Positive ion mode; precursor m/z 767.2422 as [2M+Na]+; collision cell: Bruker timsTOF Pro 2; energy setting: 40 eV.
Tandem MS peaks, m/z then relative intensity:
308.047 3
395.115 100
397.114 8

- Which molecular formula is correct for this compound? C18H20N4O3S
- Which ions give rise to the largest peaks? 308.047 C14H11N3NaO2S+
- Annotation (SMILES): O=C(Nc1sc2c(c1C(=O)N1CCOCC1)CCCC2)c1cnccn1
